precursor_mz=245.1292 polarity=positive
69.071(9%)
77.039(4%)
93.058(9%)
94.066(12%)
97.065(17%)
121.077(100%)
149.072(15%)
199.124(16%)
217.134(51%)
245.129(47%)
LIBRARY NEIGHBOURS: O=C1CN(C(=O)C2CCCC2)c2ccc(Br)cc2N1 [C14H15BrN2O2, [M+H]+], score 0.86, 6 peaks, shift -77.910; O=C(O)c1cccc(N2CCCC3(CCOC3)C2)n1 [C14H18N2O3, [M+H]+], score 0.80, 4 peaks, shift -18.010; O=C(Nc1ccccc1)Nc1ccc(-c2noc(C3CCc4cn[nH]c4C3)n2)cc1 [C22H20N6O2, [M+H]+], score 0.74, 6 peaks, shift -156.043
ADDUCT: [M+H]+
FORMULA: C14H16N2O2
PRECURSOR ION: C14H17N2O2+
DIAGNOSTIC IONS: 77.039 = phenyl
SMILES: O=C1CN(C(=O)C2CCCC2)c2ccccc2N1
INSTRUMENT: Bruker timsTOF Pro 2
COLLISION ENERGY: 20/40/60 eV combined
CCS: 154.7
